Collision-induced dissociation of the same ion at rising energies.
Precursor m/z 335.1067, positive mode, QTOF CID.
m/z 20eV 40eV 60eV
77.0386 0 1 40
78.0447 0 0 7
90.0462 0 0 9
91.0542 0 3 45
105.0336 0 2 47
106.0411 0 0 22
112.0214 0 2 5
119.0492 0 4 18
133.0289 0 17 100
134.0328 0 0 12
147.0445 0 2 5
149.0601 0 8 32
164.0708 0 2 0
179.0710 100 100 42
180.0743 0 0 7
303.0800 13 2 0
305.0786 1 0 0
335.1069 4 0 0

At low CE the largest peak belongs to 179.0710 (C10H11O3+); by high CE, 133.0289 (C8H5O2+) is largest.
Anyone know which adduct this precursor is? [M+H]+. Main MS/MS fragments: 303.0800 C15H15N2O3S+; 179.0710 C10H11O3+; 149.0601 C9H9O2+; 133.0289 C8H5O2+; 119.0492 C8H7O+; 106.0411 C7H6O+; 105.0336 C7H5O+; 91.0542 C7H7+. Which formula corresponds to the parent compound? C16H18N2O4S. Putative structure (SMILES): COC(=O)c1cc(CNC(=O)Cc2csc(C)n2)ccc1OC.
